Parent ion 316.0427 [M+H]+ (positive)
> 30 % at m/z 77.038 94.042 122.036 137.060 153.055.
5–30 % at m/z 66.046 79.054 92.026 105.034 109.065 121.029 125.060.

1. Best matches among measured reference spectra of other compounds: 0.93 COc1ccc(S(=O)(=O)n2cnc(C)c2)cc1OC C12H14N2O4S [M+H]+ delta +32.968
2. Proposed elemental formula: C11H13N3O4S2
3. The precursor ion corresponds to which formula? C11H14N3O4S2+
4. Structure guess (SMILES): COc1ccc(S(=O)(=O)Nc2nnc(C)s2)cc1OC
5. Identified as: 3,4-dimethoxy-N-(5-methyl-1,3,4-thiadiazol-2-yl)benzene-1-sulfonamide
6. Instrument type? Bruker timsTOF Pro 2
7. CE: 40 eV
8. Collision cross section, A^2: 170.1
